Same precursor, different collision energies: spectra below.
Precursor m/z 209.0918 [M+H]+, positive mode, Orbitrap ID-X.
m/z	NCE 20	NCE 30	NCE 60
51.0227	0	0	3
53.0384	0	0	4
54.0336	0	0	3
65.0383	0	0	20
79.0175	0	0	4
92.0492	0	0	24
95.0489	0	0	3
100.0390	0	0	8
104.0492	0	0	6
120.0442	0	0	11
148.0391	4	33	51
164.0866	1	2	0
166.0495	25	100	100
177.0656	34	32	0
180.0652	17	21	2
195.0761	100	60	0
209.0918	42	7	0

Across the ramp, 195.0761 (C9H11N2O3+) is the base peak at the low end and 166.0495 (C8H8NO3+) at the high end.
Formula: C10H12N2O3
Smiles: COC(=O)c1c[nH]c2c(c1=O)CNCC2
